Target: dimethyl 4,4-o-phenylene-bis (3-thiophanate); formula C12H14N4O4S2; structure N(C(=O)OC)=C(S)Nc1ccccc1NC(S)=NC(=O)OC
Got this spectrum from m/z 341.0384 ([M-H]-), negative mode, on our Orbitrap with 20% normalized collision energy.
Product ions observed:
41.9981 3
132.0563 10
149.0174 100
158.0354 30
174.0127 2
190.0616 38
